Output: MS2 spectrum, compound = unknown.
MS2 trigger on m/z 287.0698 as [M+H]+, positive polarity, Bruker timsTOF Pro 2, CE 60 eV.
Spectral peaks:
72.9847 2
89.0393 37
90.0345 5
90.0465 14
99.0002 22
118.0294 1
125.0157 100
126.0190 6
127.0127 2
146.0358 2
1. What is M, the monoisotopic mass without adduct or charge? 286.0621
2. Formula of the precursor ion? C14H12ClN4O+
3. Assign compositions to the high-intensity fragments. 125.0157 C7H6Cl+; 89.0393 C7H5+
4. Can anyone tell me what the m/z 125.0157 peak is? C7H6Cl+
5. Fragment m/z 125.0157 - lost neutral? C7H6N4O
6. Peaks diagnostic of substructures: 125.0157 = chlorobenzyl
7. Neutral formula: C14H11ClN4O
8. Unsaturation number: 11
9. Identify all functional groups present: amide; benzene ring; aryl chloride
10. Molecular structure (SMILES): O=C(NCc1ccc(Cl)cc1)c1cccc2nn[nH]c12
